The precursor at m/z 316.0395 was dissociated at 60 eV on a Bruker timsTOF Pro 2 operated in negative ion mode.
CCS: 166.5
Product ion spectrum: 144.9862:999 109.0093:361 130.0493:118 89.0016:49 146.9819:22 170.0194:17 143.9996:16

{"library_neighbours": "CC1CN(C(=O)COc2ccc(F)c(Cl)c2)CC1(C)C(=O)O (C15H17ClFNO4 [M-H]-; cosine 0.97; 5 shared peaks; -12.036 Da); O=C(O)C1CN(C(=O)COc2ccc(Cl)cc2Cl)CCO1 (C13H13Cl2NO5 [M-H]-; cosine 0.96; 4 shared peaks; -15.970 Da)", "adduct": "[M-H]-", "neutral_mass": "317.0466", "candidate_formulas": "C13H13ClFNO5 (+0.5 ppm), C11H9F6NO3 (-5.9 ppm), C14H8FN3O5 (+6.2 ppm), C10H7N9O2S (+7.7 ppm), C11H21Cl2NOS2 (+8.2 ppm); 72 CHNOPSFCl formulas within 10 ppm", "formula": "C13H13ClFNO5", "smiles": "O=C(O)C1CN(C(=O)COc2ccc(F)c(Cl)c2)CCO1"}
